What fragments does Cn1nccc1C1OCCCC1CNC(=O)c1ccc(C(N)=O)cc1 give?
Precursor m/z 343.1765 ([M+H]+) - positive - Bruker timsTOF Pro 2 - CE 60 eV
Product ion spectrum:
- Abundant (above 30% of base peak): 95.060 [C5H7N2+], 103.018 [C7H3O+], 120.045 [C7H6NO+], 148.040 [C8H6NO2+], 167.118 [C9H15N2O+]
- Less abundant (5-30%): 75.023 [C6H3+], 77.038 [C6H5+], 80.049 [C5H6N+], 92.050 [C6H6N+], 93.057 [C6H7N+], 94.065 [C6H8N+], 106.066 [C7H8N+], 107.060 [C6H7N2+], 108.081 [C7H10N+], 119.060 [C7H7N2+], 121.076 [C7H9N2+], 122.084 [C7H10N2+], 133.076 [C8H9N2+], 134.084 [C8H10N2+], 135.092 [C8H11N2+]
Collision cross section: 175.0
